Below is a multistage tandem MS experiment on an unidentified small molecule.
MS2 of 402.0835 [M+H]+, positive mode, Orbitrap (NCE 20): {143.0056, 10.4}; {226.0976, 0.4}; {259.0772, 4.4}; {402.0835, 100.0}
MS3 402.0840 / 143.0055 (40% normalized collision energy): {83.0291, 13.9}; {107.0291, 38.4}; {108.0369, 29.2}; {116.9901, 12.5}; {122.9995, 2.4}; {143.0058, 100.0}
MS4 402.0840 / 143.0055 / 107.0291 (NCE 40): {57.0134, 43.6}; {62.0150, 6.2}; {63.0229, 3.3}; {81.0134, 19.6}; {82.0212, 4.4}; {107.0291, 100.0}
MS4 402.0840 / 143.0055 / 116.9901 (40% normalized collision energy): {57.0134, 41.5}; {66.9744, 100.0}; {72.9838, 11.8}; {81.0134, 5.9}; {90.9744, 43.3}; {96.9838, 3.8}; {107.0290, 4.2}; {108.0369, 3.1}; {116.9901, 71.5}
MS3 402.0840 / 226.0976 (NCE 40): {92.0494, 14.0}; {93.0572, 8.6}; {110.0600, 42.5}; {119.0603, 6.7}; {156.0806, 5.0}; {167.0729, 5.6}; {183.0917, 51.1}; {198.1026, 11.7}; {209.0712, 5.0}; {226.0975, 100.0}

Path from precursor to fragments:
C20H18ClFN3OS+, minus C13H13N3OS gives C7H5ClF+, minus ClH gives C7H4F+
C20H18ClFN3OS+, minus C13H13N3OS gives C7H5ClF+, minus C2H2 gives C5H3ClF+
C20H18ClFN3OS+, minus C7H6ClFS gives C13H12N3O+
- Candidate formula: C20H17ClFN3OS
- Which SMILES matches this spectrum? O=c1nc(SCc2c(F)cccc2Cl)c2c(n1Cc1ccccn1)CCC2
